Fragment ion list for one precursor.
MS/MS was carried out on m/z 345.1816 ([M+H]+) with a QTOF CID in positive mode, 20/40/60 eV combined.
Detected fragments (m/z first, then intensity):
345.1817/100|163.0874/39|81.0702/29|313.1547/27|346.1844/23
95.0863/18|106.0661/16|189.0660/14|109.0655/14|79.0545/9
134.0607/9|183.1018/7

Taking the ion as [M+H]+, the neutral mass is 345.1816 - 1.0073 = 344.1743 Da.
Filtering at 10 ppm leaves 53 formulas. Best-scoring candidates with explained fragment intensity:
C19H24N2O4 +2.1 ppm, 89%
C14H25ClN6O2 +4.6 ppm, 89%
C13H25N6O3P +5.1 ppm, 89%
Coverage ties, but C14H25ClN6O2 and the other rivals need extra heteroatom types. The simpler C19H24N2O4 is right (+2.1 ppm; RDBE 9).
Reading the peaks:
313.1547 C18H21N2O3+, loss of methanol (CH4O)
189.0660 C10H9N2O2+, loss of C9H16O2
163.0874 C9H11N2O+, loss of C10H14O3
109.0655 C7H9O+, loss of C12H16N2O3
106.0661 C7H8N+, loss of C12H17NO4
95.0863 C7H11+, loss of C12H14N2O4
81.0702 C6H9+, loss of C13H16N2O4
Each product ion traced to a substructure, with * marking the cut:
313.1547 *C(=O)CC1(CC(=O)Nc2cccc3c2CN(C)C3=O)CCCC1
189.0660 *C(=O)Nc1cccc2c1CN(C)C2=O
163.0874 *Nc1cccc2c1CN(C)C2=O
95.0863 *CC1(C*)CCCC1
Conclusion: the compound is COC(=O)CC1(CC(=O)Nc2cccc3c2CN(C)C3=O)CCCC1, formula C19H24N2O4.
